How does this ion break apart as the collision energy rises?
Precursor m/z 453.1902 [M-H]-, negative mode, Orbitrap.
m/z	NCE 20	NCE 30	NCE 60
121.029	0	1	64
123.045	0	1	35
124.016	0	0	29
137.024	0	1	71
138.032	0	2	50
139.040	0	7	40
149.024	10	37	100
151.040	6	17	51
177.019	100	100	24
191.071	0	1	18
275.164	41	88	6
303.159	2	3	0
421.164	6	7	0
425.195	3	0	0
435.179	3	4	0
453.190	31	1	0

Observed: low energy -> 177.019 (C9H5O4-) base peak; high energy -> 149.024 (C8H5O3-) base peak.
Q: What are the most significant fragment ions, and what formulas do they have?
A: 275.164 C17H23O3-, 177.019 C9H5O4-, 151.040 C8H7O3-, 149.024 C8H5O3-, 139.040 C7H7O3-, 138.032 C7H6O3-, 137.024 C7H5O3-, 123.045 C7H7O2-
Q: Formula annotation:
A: C26H30O7
Q: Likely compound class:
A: Phenylpropanoids and polyketides > Flavonoids > Flavans
Q: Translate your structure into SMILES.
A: C=C(C)C(CC=C(C)C)Cc1c(O)cc(OC)c2c1OC(c1ccc(O)cc1O)C(O)C2=O
Q: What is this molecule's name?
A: Kushenol I
Q: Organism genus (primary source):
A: Sophora
